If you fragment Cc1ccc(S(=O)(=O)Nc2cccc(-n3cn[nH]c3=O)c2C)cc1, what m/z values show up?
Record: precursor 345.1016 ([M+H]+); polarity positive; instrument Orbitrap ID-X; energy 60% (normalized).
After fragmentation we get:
106.0651 100 "C7H8N+" / 133.0760 86 /
173.0822 68 "C9H9N4+" / 131.0603 53 /
159.0552 50 "C9H7N2O+" / 104.0494 41 "C7H6N+" /
91.0542 38 "C7H7+" / 132.0681 29 /
105.0572 25 "C7H7N+" / 146.0712 21 "C8H8N3+" /
189.0771 19 "C9H9N4O+" / 134.0600 15 /
117.0572 12 / 116.0495 11 /
119.0602 11 / 148.0868 11 "C8H10N3+" /
109.0648 10 / 147.0791 9 "C8H9N3+" /
148.0631 7 / 65.0386 6
